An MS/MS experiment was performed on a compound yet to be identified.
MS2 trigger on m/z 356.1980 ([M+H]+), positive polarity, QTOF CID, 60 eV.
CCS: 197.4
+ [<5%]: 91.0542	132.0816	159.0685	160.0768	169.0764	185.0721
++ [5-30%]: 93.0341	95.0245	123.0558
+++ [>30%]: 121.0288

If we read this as [M+H]+, the neutral should be 356.1980 - 1.0073 = 355.1907 Da.
Candidate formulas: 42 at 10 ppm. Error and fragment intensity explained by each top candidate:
C17H26FN3O4 0.0 ppm, 97%
C13H25N9OS +1.3 ppm, 97%
C18H30NO4P -1.5 ppm, 100%
C20H25N3O3 +3.2 ppm, 100%
C17H27ClFN5 -8.9 ppm, 99%
Rather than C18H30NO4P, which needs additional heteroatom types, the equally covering C20H25N3O3 is selected (+3.2 ppm, RDBE 10).
Consistent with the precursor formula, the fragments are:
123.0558 C6H7N2O+, loss of C14H19NO2
121.0288 C7H5O2+, loss of C13H21N3O
95.0245 C4H3N2O+, loss of C16H23NO2
93.0341 C6H5O+, loss of C14H21N3O2
Substructures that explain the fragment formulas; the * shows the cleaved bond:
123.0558 *OC(*)c1cnn(CC)c1
121.0288 *Oc1ccc(C(*)=O)cc1
93.0341 *Oc1ccc(*)cc1
Record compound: 4-[4-(cyclopropylmethoxy)benzoyl]-2-(1-ethyl-1H-pyrazol-4-yl)morpholine [C20H25N3O3] CCn1cc(C2CN(C(=O)c3ccc(OCC4CC4)cc3)CCO2)cn1
